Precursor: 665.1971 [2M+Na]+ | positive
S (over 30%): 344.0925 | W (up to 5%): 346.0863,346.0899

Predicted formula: C16H19NO4S. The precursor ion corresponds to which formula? C32H38N2NaO8S2+. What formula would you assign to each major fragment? 344.0925 C16H19NNaO4S+. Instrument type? Bruker timsTOF Pro 2. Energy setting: 20/40/60 eV combined. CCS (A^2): 244.3.
